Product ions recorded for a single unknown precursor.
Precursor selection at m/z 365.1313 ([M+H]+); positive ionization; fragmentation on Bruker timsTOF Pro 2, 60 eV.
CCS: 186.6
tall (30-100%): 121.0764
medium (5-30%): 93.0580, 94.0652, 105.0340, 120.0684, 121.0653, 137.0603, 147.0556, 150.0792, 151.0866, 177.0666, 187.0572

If [M+H]+ is correct, the neutral compound is 365.1313 - 1.0073 = 364.1240 Da.
formula_candidates=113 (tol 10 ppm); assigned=C18H18F2N2O4; error=+1.5 ppm; rdbe=10
Annotated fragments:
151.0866 C8H11N2O+, loss of C10H8F2O3
150.0792 C8H10N2O+, loss of C10H9F2O3
147.0556 C8H7N2O+, loss of C10H12F2O3
121.0764 C7H9N2+, loss of C11H10F2O4
120.0684 C7H8N2+, loss of C11H11F2O4
Fragmentation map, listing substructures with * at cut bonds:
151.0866 *Nc1cnc2c(c1)COCC2
150.0792 *Nc1cnc2c(c1)COCC2
147.0556 *Nc1cnc2c(c1)COCC2
Hence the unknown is O=C(Cc1ccc(OC)c(OC(F)F)c1)Nc1cnc2c(c1)COCC2, corresponding to C18H18F2N2O4.
